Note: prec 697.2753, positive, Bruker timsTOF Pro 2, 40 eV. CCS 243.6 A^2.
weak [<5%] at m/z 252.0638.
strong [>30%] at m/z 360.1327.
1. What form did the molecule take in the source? [2M+Na]+
2. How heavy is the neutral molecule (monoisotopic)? 337.1426
3. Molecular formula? C19H19N3O3
4. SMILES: CC(Cn1cccn1)OC(=O)c1nc(-c2ccccc2)oc1C1CC1
